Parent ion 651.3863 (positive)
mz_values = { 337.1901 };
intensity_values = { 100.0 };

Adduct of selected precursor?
[2M+Na]+
Chemical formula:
C19H26N2O2
Instrument:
Bruker timsTOF Pro 2
Energy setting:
stepped 20/40/60 eV
CCS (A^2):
242.1
